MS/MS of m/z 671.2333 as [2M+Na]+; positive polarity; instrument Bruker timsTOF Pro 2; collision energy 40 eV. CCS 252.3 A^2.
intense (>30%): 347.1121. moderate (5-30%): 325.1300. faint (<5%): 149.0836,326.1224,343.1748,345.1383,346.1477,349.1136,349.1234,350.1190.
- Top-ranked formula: C17H16N4O3
- Annotated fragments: 347.1121 C17H16N4NaO3+
- SMILES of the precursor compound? O=C(Cc1ccc2c(c1)OCCO2)NCc1nnc2ccccn12
